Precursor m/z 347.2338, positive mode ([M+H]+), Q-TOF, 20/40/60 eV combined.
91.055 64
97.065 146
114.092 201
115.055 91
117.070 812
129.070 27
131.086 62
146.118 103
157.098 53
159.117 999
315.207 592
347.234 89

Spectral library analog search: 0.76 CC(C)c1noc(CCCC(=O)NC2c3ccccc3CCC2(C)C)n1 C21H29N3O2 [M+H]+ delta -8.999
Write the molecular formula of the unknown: C20H30N2O3
Parent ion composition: C20H31N2O3+
Characteristic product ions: 91.055 = benzyl/tropylium
Molecular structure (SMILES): COC1(CNC(=O)NC2c3ccccc3CCC2(C)C)CCOCC1
